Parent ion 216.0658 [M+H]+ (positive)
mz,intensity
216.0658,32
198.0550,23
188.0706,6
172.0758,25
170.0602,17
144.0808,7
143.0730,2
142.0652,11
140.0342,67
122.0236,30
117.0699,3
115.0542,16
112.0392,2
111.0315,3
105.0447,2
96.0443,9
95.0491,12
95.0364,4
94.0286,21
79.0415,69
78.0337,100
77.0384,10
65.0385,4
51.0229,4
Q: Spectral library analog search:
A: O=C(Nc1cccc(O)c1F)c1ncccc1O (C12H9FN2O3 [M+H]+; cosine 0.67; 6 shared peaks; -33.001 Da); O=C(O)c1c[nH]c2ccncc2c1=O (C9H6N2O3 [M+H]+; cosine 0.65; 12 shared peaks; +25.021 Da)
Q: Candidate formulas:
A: C12H9NO3 (+1.3 ppm), C6H15Cl2N3O (-3.2 ppm), C9H10FNO4 (-4.0 ppm); 6 CHNOPSFCl formulas within 5 ppm
Q: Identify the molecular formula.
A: C12H9NO3
Q: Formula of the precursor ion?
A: C12H10NO3+
Q: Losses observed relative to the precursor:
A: H2O (water) to 198.0550, CO2 (carbon dioxide) to 172.0758, CH2O2 (formic acid (or H2O + CO)) to 170.0602
Q: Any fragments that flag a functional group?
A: 77.0384 = phenyl
Q: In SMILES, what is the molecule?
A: O=C(O)c1ccncc1Oc1ccccc1
Q: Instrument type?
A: Orbitrap ID-X
Q: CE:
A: 45% (normalized)
